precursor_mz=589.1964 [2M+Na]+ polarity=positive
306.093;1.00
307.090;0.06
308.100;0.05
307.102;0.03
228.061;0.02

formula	C11H16F3NO4
precursor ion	C22H32F6N2NaO8+
smiles	C1CC(C(=O)O)CCN1C(=O)CCOCC(F)(F)F
name	1-[3-(2,2,2-trifluoroethoxy)propanoyl]piperidine-4-carboxylic acid
instrument	Bruker timsTOF Pro 2
collision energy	20/40/60 eV combined
